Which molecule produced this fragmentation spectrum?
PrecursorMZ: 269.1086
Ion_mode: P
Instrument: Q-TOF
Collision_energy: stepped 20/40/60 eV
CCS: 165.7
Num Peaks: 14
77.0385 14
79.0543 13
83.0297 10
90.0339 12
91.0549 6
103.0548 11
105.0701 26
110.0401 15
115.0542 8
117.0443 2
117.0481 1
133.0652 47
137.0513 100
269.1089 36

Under [M+H]+, neutral M equals 269.1086 - 1.0073 = 268.1013 Da.
Mass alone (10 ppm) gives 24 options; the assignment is C16H13FN2O, error +0.5 ppm, RDBE 11.
Interpretation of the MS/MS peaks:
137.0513 C7H6FN2+, loss of C9H8O
133.0652 C9H9O+, loss of C7H5FN2
110.0401 C6H5FN+, loss of C10H9NO
105.0701 C8H9+, loss of C8H5FN2O
90.0339 C6H4N+, loss of C10H10FNO
79.0543 C6H7+, loss of C10H7FN2O
77.0385 C6H5+, loss of C10H9FN2O; phenyl
Which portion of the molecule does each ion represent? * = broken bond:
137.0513 *Nc1ccc(C#N)cc1F
133.0652 *C1c2ccccc2CC1O
110.0401 *Nc1ccc(*)cc1F
79.0543 *c1ccccc1*
Verdict: 3-fluoro-4-{[(1R,2S)-2-hydroxy-2,3-dihydro-1H-inden-1-yl]amino}benzonitrile, formula C16H13FN2O, SMILES N#Cc1ccc(NC2c3ccccc3CC2O)c(F)c1.
